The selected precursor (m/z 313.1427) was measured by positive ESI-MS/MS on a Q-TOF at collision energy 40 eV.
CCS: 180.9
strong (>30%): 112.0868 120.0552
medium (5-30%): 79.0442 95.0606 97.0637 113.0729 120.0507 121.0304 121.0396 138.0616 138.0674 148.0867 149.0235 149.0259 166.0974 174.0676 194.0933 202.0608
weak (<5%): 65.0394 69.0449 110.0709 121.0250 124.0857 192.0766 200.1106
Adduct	[M+H]+
Neutral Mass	312.1335
Fragments	174.0676 C9H8N3O+, 138.0674 C6H8N3O+, 95.0606 C5H7N2+, 79.0442 C5H5N+, 69.0449 C3H5N2+
Formula	C15H16N6O2
Groups	amide; pyridine; pyrazole
Smiles	Cc1cc(NC(=O)CCc2nc(-c3ccncc3)no2)n(C)n1
